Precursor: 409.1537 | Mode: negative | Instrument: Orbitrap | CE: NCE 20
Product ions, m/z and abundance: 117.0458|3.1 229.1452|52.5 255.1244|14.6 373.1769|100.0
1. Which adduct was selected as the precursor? [M+Cl]-
2. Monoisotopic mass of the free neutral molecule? 374.1855
3. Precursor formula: C21H22ClN6O-
4. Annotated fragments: 373.1769 C21H21N6O-; 255.1244 C14H15N4O-; 229.1452 C13H17N4-; 117.0458 C7H5N2-
5. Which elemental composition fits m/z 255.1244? C14H15N4O-
6. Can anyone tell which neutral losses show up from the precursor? ClH (hydrogen chloride) to 373.1769
7. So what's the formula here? C21H22N6O
8. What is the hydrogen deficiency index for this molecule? 14
9. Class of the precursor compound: Benzenoids > Benzene and substituted derivatives > N-phenylureas
10. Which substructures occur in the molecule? tertiary amine; nitrile; urea; benzene ring; piperidine; imidazole
11. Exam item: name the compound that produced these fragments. Glasdegib
12. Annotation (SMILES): CN1CCC(NC(=O)Nc2ccc(C#N)cc2)CC1c1nc2ccccc2[nH]1
